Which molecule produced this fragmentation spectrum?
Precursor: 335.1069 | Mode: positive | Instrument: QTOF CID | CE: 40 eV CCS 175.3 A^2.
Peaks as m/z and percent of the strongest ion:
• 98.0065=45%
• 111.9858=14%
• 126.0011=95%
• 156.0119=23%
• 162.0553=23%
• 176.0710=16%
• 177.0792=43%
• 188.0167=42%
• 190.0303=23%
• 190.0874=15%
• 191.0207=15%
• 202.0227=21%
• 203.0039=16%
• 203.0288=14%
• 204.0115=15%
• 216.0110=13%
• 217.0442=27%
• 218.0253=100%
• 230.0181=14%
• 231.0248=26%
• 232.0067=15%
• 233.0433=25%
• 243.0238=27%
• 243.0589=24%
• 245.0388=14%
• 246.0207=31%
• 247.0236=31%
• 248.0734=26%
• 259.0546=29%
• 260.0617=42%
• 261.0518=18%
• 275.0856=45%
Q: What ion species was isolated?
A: [M+H]+
Q: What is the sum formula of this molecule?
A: C16H18N2O4S
Q: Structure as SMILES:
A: COCc1ncsc1C(=O)N1CC(C)Oc2ccc(OC)cc21
Q: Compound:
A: 6-methoxy-4-[4-(methoxymethyl)-1,3-thiazole-5-carbonyl]-2-methyl-3,4-dihydro-2H-1,4-benzoxazine
